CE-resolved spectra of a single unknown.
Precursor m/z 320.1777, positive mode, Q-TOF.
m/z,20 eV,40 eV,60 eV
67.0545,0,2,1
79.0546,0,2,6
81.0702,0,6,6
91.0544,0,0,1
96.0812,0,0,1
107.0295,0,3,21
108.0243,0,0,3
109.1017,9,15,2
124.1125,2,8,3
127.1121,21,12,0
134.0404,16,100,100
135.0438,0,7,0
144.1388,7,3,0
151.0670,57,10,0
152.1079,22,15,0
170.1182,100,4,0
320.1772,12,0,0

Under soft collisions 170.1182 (C9H16NO2+) leads; under hard collisions 134.0404 (C8H5FN+) leads.
Adduct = [M+H]+
Formula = C17H22FN3O2
Smiles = N#Cc1ccc(F)c(CNC(=O)NCCCC2CCCCO2)c1
